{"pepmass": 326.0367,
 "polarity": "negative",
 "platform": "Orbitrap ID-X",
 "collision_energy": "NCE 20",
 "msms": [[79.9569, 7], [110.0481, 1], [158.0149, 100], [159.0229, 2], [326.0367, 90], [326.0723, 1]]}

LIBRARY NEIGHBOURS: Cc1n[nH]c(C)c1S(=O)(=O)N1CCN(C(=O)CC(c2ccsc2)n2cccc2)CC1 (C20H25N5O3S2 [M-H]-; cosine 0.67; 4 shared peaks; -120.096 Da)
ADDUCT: [M-H]-
NEUTRAL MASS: 327.0444
CANDIDATE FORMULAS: C16H10ClF4N (+0.6 ppm), C13H14ClN3O3S (-1.4 ppm), C12H6FN9S (-3.4 ppm), C14H9N5O3S (+4.2 ppm); 50 CHNOPSFCl formulas within 5 ppm
FORMULA: C13H14ClN3O3S
RDBE: 8
SMILES: Cc1n[nH]c(C)c1S(=O)(=O)N1CCOc2ccc(Cl)cc21
